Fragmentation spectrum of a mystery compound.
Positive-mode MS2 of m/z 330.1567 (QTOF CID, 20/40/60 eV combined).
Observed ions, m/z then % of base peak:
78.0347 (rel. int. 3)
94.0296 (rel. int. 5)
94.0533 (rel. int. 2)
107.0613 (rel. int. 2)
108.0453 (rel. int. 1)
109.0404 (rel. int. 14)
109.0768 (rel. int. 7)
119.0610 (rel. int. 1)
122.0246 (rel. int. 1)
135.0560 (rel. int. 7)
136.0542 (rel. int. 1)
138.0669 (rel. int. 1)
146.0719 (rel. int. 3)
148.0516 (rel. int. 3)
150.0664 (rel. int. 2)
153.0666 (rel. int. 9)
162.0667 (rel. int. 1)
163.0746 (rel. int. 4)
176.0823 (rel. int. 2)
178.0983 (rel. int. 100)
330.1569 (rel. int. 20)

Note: [M+H]+ assumed; M = 330.1567 - 1.0073 = 329.1494 Da.
40 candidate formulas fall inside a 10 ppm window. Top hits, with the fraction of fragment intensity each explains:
C13H20FN5O4 -1.5 ppm, 100%
C16H19N5O3 +1.9 ppm, 100%
C14H24N3O4P -3.1 ppm, 100%
C11H20ClN9O +4.5 ppm, 100%
C10H20N9O2P +5.1 ppm, 100%
Coverage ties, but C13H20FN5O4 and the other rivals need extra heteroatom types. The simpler C16H19N5O3 is right (+1.9 ppm; RDBE 10).
Main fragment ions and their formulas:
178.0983 C9H12N3O+, loss of C7H8N2O2
153.0666 C7H9N2O2+, loss of C9H11N3O
135.0560 C7H7N2O+, loss of C9H13N3O2
109.0768 C6H9N2+, loss of C10H11N3O3
109.0404 C5H5N2O+, loss of C11H15N3O2
Give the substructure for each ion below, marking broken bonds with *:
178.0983 *C1CCN(c2nccc(OC)n2)C1
153.0666 *Oc1ccnc(C(=O)NC)c1
135.0560 *c1ccnc(C(=O)NC)c1
109.0404 *c1nccc(OC)n1
Record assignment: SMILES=CNC(=O)c1cc(OC2CCN(c3nccc(OC)n3)C2)ccn1; formula=C16H19N5O3
